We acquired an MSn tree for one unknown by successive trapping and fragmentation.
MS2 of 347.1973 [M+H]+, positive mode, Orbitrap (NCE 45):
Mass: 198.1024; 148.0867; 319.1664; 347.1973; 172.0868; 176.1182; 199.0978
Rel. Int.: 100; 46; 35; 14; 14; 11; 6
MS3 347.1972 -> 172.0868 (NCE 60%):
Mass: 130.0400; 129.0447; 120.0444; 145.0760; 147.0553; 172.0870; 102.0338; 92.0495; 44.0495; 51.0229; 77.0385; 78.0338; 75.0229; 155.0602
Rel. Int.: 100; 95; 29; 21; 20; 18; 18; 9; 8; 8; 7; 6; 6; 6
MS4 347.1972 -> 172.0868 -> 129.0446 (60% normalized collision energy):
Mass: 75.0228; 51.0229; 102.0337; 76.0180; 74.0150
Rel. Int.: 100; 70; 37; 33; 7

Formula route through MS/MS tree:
C20H23N6+ -(C10H13N3)-> C10H10N3+ -(C2H5N)-> C8H5N2+
Neutral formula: C20H22N6
SMILES: c1ccc2nc(N3CCN(c4cc(C5CCC5)ncn4)CC3)cnc2c1
